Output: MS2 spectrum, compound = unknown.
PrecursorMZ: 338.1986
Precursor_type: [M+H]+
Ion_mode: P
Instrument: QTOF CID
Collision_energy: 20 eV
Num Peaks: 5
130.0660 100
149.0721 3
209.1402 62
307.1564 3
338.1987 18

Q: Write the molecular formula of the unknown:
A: C19H23N5O
Q: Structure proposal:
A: CN1C(=O)CC(CNCc2cccc3cc[nH]c23)C1c1nccn1C
Q: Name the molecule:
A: (4S,5R)-4-({[(1H-indol-7-yl)methyl]amino}methyl)-1-methyl-5-(1-methyl-1H-imidazol-2-yl)pyrrolidin-2-one
